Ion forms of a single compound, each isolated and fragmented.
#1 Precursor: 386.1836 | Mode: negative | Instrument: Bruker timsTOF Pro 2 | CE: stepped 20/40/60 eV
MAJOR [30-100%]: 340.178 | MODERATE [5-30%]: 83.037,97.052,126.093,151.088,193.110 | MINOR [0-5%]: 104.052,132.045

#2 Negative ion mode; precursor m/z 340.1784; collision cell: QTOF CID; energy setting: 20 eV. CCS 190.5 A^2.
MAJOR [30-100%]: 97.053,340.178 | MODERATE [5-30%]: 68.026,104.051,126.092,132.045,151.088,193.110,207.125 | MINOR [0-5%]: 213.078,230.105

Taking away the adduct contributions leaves 341.1854 from 386.1836 as [M+HCOO]-, 341.1857 from 340.1784 as [M-H]-.
1. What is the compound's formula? C18H23N5O2
2. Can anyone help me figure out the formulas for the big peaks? from the [M+HCOO]- precursor, 340.178 C18H22N5O2-, 193.110 C9H13N4O-, 126.093 C7H12NO-, 97.052 C3H5N4-, 83.037 C2H3N4-
3. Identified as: N-{1-[(benzylcarbamoyl)methyl]-1H-1,2,4-triazol-3-yl}-3-cyclopropylbutanamide
4. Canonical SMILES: CC(CC(=O)Nc1ncn(CC(=O)NCc2ccccc2)n1)C1CC1
